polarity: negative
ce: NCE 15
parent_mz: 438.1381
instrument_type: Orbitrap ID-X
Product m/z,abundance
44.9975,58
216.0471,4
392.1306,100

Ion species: [M+HCOO]-
Which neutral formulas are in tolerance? C23H23NO3S (+0.1 ppm), C18H26F3NOS2 (-2.3 ppm), C20H24FNO4S (-2.8 ppm), C18H18F3N5O2 (-3.5 ppm); 59 CHNOPSFCl formulas within 5 ppm
Formula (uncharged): C23H23NO3S
Major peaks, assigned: 392.1306 C23H22NO3S-
What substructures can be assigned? amide, alcohol, methoxy, benzene ring, thiophene
What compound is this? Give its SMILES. c1c(OC)ccc2c1CCCC2(O)CNC(=O)c1ccc(-c2ccsc2)cc1
